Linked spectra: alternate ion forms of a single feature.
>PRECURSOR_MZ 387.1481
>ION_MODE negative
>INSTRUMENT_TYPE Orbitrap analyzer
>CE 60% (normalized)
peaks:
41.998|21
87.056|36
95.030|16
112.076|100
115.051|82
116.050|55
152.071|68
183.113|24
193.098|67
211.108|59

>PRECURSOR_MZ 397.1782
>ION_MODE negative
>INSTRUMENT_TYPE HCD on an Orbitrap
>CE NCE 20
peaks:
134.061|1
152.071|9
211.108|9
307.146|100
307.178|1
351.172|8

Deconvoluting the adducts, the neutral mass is 352.1787 from 387.1481 as [M+Cl]-, 352.1800 from 397.1782 as [M+HCOO]-.
What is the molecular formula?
C18H25FN2O4
Determine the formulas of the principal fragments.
from the [M+Cl]- precursor, 211.108 C10H15N2O3-; 193.098 C10H13N2O2-; 152.071 C8H10NO2-; 115.051 C4H7N2O2-; 112.076 C6H10NO-
Assigned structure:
C1CCC(C(=O)NC(C(=O)NCC(O)c2ccccc2F)C(C)O)C1
